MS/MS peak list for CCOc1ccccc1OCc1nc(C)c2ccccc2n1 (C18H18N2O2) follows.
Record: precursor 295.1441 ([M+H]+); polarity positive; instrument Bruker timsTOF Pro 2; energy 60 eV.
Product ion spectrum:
76.0316 (rel. 9) [C6H4+]; 77.0393 (rel. 19) [C6H5+]; 89.0393 (rel. 30) [C7H5+]; 91.0547 (rel. 43) [C7H7+]; 102.0344 (rel. 16); 103.0549 (rel. 5) [C8H7+]; 104.0507 (rel. 5); 116.0500 (rel. 56); 117.0578 (rel. 75); 118.0653 (rel. 42); 128.0499 (rel. 7) [C9H6N+]; 130.0657 (rel. 12); 142.0532 (rel. 5) [C9H6N2+]; 143.0609 (rel. 100) [C9H7N2+]; 157.0766 (rel. 13) [C10H9N2+]; 158.0844 (rel. 75) [C10H10N2+]; 209.1081 (rel. 8) [C14H13N2+]; 219.0920 (rel. 7) [C15H11N2+].
Collision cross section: 166.0
